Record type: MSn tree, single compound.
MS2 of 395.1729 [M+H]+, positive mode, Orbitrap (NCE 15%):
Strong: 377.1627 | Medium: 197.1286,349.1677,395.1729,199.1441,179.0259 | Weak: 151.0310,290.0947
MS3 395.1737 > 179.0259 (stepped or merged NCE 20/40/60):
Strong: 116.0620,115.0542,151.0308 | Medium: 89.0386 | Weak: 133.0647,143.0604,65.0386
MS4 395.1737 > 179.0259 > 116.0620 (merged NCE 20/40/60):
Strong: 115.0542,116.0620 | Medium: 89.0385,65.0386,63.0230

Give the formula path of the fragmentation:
C20H28ClN2O4+ -(C10H20N2O3)-> C10H8ClO+ -(CClO)-> C9H8+
FORMULA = C20H27ClN2O4
SMILES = CCC(O)(C(=O)N1CCC(C(=O)N2CCOCC2)CC1)c1cccc(Cl)c1
